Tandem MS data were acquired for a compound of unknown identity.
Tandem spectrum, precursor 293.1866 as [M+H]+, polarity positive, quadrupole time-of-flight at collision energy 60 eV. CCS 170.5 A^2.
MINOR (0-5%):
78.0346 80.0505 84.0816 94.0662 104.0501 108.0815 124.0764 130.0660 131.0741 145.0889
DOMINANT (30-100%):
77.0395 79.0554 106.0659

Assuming [M+H]+, subtracting the adduct gives 293.1866 - 1.0073 = 292.1793 Da for the neutral.
Entry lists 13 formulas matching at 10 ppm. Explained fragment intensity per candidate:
C9H24N8OS -0.2 ppm, 25%
C16H24N2O3 +2.2 ppm, 100%
C10H25N6O2P +5.7 ppm, 26%
C14H21FN6 -6.3 ppm, 100%
C9H21FN8O2 +7.4 ppm, 26%
Product-ion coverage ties C16H24N2O3 with C14H21FN6; formula assigned as C16H24N2O3 (+2.2 ppm, RDBE 6).
Candidate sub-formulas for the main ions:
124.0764 C7H10NO+, loss of C9H15NO2
106.0659 C7H8N+, loss of C9H17NO3
84.0816 C5H10N+, loss of C11H15NO3
79.0554 C6H7+, loss of C10H18N2O3
77.0395 C6H5+, loss of C10H20N2O3
Conclusion: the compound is c1cnc(C(=O)N2CC(COC)OC(C)(C)C2)cc1CC, formula C16H24N2O3.
